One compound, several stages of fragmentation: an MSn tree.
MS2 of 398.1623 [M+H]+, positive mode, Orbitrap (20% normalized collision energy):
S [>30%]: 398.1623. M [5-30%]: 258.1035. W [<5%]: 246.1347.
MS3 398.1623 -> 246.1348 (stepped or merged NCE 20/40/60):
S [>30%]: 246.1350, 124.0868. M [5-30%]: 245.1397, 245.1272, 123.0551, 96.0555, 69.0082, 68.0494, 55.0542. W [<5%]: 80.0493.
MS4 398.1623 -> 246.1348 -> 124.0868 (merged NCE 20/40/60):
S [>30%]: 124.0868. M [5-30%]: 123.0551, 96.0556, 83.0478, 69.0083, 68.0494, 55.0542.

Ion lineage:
C20H21FN5O3+ -(C8H5FO2)-> C12H16N5O+ -(C6H6N2O)-> C6H10N3+
Question: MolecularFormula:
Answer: C20H20FN5O3
Question: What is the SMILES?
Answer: Cc1[nH]c(-n2nc(C3CC3)cc2NC(=O)COc2ccccc2F)nc(=O)c1C
